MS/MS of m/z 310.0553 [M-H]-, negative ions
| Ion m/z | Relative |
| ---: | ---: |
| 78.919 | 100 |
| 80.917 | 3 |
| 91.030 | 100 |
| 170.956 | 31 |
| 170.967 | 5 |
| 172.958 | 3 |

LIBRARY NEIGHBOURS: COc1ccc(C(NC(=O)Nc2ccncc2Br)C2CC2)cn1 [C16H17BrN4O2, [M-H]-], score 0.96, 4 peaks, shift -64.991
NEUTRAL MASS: 311.0633
FORMULA: C13H18BrN3O
SMILES: c1cc(NC(=O)NC2CCCC2(C)C)c(Br)cn1
NAME: 1-(3-bromopyridin-4-yl)-3-(2,2-dimethylcyclopentyl)urea
INSTRUMENT: Bruker timsTOF Pro 2
COLLISION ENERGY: 60 eV
CCS: 167.5
